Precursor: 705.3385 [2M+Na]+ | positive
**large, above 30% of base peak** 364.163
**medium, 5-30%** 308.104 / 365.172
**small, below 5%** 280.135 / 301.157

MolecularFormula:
C19H23N3O3
Which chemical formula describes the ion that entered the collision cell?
C38H46N6NaO6+
Fragment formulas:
364.163 C19H23N3NaO3+
SMILES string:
COc1cccc2c1N(C(=O)c1ccc(=O)n(C)n1)C(C)(C)CC2C
Instrument:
Bruker timsTOF Pro 2
CE:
60 eV
Collision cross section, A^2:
265.6
